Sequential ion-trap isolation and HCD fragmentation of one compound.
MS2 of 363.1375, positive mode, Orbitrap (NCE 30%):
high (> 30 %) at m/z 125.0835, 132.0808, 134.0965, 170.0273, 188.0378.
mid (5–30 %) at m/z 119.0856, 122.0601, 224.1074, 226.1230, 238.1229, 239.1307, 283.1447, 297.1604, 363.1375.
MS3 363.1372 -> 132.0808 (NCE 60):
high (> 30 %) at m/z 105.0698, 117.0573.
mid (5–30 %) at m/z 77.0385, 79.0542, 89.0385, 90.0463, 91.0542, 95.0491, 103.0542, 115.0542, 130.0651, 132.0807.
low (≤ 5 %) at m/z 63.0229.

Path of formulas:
C18H23N2O4S+ -(C9H13NO4S)-> C9H10N+
What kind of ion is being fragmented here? [M+H]+. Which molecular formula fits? C18H22N2O4S. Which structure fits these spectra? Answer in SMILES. O=S1(=O)CCC(C(=O)N2CCc3ccccc3C2)C12CN(C(C)=O)C2.
